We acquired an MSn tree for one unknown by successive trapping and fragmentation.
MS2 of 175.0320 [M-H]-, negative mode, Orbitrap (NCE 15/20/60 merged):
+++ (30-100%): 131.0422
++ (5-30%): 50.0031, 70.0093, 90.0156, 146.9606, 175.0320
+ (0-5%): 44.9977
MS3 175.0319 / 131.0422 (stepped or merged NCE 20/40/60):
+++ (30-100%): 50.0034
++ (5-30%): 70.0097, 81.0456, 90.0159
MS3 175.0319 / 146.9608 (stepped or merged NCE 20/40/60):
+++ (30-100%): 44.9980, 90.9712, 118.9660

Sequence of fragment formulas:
C6H5F2N2O2-, minus CO2 gives C5H5F2N2-
State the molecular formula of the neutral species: C6H6F2N2O2. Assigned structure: Cc1cc(C(=O)O)n(C(F)F)n1.
